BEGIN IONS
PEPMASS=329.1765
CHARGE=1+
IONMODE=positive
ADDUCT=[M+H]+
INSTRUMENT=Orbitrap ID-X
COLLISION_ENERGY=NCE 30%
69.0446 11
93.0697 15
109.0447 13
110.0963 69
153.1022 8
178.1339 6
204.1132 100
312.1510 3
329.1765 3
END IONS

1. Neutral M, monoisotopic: 328.1699
2. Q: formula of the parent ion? C18H22FN4O+
3. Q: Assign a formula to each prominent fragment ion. 204.1132 C11H14N3O+, 110.0963 C7H12N+, 93.0697 C7H9+
4. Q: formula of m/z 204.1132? C11H14N3O+
5. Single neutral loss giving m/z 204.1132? C7H8FN
6. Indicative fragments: 109.0447 = fluorobenzyl
7. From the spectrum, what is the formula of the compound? C18H21FN4O
8. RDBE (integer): 10
9. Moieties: urea, benzene ring, piperidine, pyrrolidine, pyrazole, aryl fluoride
10. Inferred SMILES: c1ccn(C2CC3CCC(C2)N3C(=O)NCc2ccc(F)cc2)n1
